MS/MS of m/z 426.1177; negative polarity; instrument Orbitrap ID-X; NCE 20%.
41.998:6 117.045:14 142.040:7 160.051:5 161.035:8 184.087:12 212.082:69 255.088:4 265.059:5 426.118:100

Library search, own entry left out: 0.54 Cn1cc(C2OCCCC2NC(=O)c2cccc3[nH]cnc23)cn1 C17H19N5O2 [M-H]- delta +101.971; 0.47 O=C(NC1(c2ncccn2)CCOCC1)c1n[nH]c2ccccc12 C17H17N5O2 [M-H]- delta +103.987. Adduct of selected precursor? [M-H]-. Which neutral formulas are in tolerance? C11H22F5N7OS2 (+0.6 ppm), C13H26ClF4N5S2 (-1.1 ppm), C21H16F3N5O2 (-1.5 ppm), C23H20ClF2N3O (-3.1 ppm); 106 CHNOPSFCl formulas within 5 ppm. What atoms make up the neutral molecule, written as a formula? C21H16F3N5O2. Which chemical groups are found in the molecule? amide; benzene ring; pyrrolidine; pyrazole; trifluoromethyl. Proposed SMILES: O=C(c1n[nH]c2ccccc12)N1CCCC1c1nc(-c2cccc(C(F)(F)F)c2)no1. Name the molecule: 3-(2-{3-[3-(TRIFLUOROMETHYL)PHENYL]-1,2,4-OXADIAZOL-5-YL}PYRROLIDINE-1-CARBONYL)-1H-INDAZOLE.
